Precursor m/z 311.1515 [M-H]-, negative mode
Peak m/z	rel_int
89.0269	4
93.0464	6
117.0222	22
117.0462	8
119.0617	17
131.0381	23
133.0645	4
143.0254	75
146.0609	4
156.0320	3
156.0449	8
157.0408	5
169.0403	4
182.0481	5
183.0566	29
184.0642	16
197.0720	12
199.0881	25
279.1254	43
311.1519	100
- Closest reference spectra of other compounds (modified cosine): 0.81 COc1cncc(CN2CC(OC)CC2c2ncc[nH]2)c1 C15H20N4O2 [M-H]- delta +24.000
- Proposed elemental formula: C17H20N4O2
- Proposed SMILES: COc1cc(CN2CC(OC)CC2c2ncc[nH]2)ccc1C#N
- MS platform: Bruker timsTOF Pro 2
- Collision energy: stepped 20/40/60 eV
- CCS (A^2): 175.6
